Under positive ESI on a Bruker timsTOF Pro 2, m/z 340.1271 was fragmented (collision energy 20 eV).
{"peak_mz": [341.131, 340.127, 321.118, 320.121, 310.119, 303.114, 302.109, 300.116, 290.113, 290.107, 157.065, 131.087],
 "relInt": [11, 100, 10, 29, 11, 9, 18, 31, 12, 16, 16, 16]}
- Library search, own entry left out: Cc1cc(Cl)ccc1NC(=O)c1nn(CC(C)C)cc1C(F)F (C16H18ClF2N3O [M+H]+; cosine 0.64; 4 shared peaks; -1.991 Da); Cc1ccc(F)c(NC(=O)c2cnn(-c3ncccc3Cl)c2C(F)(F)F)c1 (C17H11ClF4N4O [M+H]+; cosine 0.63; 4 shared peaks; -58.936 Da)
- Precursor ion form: [M+H]+
- Predicted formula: C16H16F3N3O2
- Elemental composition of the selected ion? C16H17F3N3O2+
- Major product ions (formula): 320.121 C16H16F2N3O2+, 302.109 C16H14F2N3O+, 300.116 C16H15FN3O2+
- Name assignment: N-[1-methyl-5-(trifluoromethyl)-1H-pyrazol-4-yl]-3-(oxolan-3-yl)benzamide
- Report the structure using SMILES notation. C1CC(c2cccc(C(=O)Nc3cnn(C)c3C(F)(F)F)c2)CO1
